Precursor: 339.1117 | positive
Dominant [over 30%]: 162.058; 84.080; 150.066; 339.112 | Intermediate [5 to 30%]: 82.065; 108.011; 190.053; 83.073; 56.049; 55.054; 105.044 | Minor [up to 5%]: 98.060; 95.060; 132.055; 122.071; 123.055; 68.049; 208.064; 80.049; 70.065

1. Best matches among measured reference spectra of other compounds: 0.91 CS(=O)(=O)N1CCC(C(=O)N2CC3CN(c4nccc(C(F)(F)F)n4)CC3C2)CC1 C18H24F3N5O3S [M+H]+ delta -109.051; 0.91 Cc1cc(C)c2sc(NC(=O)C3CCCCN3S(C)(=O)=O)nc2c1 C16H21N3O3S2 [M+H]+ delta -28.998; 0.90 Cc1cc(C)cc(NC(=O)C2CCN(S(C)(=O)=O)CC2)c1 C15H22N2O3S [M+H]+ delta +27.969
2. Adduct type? [M+H]+
3. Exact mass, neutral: 338.1049
4. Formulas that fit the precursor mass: C10H22F3N2O3PS (+1.0 ppm), C14H18N4O4S (-1.3 ppm), C12H12F2N8O2 (-2.1 ppm), C15H19FN4S2 (+2.7 ppm); 40 CHNOPSFCl formulas within 5 ppm
5. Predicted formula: C14H18N4O4S
6. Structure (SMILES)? C1CN(S(C)(=O)=O)CCC1c1nc(-c2ccc(C)[nH]c2=O)no1
7. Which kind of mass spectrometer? Orbitrap ID-X
8. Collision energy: NCE 20/30/60 merged
